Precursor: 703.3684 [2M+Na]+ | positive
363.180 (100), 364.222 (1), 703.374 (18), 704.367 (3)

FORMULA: C19H24N4O2
FRAGMENTS: 363.180 C19H24N4NaO2+
INSTRUMENT: Bruker timsTOF Pro 2
COLLISION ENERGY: 20 eV
CCS: 254.9
